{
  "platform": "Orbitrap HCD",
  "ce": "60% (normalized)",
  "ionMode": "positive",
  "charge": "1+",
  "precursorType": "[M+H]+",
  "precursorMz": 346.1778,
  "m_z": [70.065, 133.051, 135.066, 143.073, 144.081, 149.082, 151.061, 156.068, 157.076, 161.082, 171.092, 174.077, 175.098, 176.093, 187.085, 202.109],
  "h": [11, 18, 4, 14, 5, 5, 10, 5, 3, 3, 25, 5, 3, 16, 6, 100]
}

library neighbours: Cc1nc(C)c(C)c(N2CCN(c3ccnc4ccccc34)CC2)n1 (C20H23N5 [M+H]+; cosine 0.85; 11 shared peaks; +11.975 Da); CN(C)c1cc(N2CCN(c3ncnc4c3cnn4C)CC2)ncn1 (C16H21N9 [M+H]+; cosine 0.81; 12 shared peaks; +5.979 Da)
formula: C19H19N7
smiles: Cn1cnc2ncnc(N3CCN(c4ccnc5ccccc45)CC3)c21
name: 4-[4-(7-methyl-7H-purin-6-yl)piperazin-1-yl]quinoline
